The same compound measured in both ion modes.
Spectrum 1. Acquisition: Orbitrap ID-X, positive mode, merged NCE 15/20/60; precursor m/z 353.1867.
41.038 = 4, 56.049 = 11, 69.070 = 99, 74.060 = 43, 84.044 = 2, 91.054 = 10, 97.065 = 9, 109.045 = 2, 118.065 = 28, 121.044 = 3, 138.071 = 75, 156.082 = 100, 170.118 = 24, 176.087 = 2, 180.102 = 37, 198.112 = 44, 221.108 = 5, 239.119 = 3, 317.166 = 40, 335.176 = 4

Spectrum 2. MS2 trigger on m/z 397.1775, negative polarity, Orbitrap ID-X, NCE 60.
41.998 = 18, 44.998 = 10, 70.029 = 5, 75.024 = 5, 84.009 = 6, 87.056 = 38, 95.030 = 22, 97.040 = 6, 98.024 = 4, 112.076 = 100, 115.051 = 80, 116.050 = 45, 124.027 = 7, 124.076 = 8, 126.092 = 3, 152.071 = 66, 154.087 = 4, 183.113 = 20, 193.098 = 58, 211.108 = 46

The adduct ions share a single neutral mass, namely 352.1794 from 353.1867 as [M+H]+; 352.1793 from 397.1775 as [M+HCOO]-.
FORMULA: C18H25FN2O4
FRAGMENTS: from the [M+HCOO]- precursor, 211.108 C10H15N2O3-, 193.098 C10H13N2O2-, 152.071 C8H10NO2-, 115.051 C4H7N2O2-, 112.076 C6H10NO-
SMILES: C(NC(=O)C1CCCC1)(C(=O)NCC(O)c1ccccc1F)C(C)O
